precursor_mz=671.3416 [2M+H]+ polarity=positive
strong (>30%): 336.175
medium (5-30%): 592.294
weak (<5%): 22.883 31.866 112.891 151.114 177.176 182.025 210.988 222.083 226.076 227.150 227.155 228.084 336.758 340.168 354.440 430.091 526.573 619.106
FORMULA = C17H25N3O2S
SMILES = CCNS(=O)(=O)c1ccc2c(c1)N(CC(C)(C)CCC#N)CC2
INSTRUMENT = Bruker timsTOF Pro 2
COLLISION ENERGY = stepped 20/40/60 eV
CCS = 232.9
